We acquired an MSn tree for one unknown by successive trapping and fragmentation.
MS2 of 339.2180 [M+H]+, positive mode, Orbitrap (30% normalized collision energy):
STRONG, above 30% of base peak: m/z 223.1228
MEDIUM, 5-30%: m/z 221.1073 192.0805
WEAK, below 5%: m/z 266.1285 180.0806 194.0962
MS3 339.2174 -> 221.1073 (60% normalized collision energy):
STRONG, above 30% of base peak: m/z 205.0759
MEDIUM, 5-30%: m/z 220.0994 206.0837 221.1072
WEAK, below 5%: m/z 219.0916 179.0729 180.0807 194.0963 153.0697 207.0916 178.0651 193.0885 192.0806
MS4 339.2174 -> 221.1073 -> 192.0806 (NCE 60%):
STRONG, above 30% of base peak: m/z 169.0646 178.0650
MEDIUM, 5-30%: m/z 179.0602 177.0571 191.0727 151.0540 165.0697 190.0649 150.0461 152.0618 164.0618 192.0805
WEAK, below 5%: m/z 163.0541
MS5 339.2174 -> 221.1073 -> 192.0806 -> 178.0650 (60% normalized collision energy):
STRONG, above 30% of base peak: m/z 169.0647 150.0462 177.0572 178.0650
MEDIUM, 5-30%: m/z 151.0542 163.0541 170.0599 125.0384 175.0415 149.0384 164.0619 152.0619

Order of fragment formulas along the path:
C20H27N4O+ -(C5H14N2O)-> C15H13N2+ -(CH3N)-> C14H10N+ -(CH2)-> C13H8N+
What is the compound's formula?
C20H26N4O
Which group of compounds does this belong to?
Organoheterocyclic compounds > Quinolines and derivatives > Indoloquinolines
What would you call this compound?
Lisuride
Proposed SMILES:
CCN(CC)C(=O)NC1C=C2c3cccc4[nH]cc(c34)CC2N(C)C1
